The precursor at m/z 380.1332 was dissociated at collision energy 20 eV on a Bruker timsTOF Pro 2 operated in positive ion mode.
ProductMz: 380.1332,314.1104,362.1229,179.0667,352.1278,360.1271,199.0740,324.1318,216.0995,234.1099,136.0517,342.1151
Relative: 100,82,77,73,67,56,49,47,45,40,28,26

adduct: [M+H]+
formula: C17H16F3N5O2
name: N-(3-hydroxy-2-{[4-(trifluoromethyl)phenyl]methyl}propyl)-1H-[1,2,3]triazolo[4,5-b]pyridine-5-carboxamide
smiles: O=C(NCC(CO)Cc1ccc(C(F)(F)F)cc1)c1ccc2[nH]nnc2n1
